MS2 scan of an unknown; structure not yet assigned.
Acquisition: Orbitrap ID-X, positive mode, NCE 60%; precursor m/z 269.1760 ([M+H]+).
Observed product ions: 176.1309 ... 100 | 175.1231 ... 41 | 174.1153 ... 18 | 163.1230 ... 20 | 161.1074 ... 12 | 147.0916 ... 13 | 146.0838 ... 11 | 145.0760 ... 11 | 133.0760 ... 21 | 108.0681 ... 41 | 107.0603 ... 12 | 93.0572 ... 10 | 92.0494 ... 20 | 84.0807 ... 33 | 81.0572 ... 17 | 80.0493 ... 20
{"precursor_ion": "C16H21N4+", "formula": "C16H20N4", "rdbe": "9", "groups": "aniline nitrogen; pyridine; piperidine", "smiles": "c1ccc(NCc2ccnc(N3CCCCC3)c2)nc1"}
